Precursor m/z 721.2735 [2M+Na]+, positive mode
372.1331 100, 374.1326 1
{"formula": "C20H19N3O3", "precursor_ion": "C40H38N6NaO6+", "instrument": "Bruker timsTOF Pro 2", "collision_energy": "60 eV", "ccs": "263.8"}
